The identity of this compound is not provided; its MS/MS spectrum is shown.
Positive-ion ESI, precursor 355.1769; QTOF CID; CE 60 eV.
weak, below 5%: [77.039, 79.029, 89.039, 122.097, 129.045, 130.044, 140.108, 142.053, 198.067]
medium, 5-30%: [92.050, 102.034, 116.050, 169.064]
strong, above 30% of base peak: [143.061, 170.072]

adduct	[M+H]+
formula	C19H22N4O3
groups	carboxylic acid, amide, aniline nitrogen, benzene ring, piperidine
smiles	O=C(O)CCC1CCCCN1C(=O)c1cccc(Nc2cnccn2)c1
